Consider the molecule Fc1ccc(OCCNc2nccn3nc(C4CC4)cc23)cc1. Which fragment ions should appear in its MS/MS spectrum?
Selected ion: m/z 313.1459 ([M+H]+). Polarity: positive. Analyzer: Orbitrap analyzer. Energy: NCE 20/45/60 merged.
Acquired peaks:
intense (> 30 %): 201.1136	313.1456. moderate (5–30 %): 120.0553	134.0711	135.0790	146.0710	173.0821	174.0901. faint (≤ 5 %): 80.0491	107.0600	132.0554	148.0740	158.0711	159.0662	160.0869	187.0979.
